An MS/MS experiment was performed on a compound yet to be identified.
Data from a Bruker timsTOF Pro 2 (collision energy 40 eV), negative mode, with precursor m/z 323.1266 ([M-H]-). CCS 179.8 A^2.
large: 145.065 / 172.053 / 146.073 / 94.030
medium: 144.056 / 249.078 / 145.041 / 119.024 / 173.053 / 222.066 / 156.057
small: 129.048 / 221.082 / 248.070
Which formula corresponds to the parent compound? C16H16N6O2. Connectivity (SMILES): c1(C(=O)Nc2cccc(-n3cnnn3)c2C)cccnc1OCC.
